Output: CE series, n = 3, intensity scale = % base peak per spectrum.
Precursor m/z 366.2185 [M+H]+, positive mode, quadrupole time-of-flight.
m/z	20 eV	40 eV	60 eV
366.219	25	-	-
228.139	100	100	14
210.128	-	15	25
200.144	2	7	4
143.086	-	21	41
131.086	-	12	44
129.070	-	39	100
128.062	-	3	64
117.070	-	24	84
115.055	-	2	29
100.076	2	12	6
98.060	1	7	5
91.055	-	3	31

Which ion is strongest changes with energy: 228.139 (C15H18NO+) at the low end, 129.070 (C10H9+) at the high end.
What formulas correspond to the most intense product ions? 228.139 C15H18NO+; 210.128 C15H16N+; 143.086 C11H11+; 131.086 C10H11+; 129.070 C10H9+; 128.062 C10H8+; 117.070 C9H9+; 115.055 C9H7+
Based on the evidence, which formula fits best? C22H27N3O2
Structure, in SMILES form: c12ccccc1CCCC2C1CCCN1C(=O)Nc1c(C)noc1C1CC1
